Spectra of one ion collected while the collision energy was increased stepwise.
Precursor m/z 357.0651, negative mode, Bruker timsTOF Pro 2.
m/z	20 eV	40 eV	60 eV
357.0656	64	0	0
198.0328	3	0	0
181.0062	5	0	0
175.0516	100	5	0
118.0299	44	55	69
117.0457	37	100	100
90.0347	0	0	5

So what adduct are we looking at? [M-H]-
For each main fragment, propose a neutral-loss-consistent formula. 175.0516 C9H7N2O2-; 118.0299 C7H4NO-
Give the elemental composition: C18H15ClN2O4
Deduced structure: N#Cc1ccc(OCC(=O)NC(CC(=O)O)c2ccccc2Cl)cc1
Known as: 3-(2-chlorophenyl)-3-[2-(4-cyanophenoxy)acetamido]propanoic acid
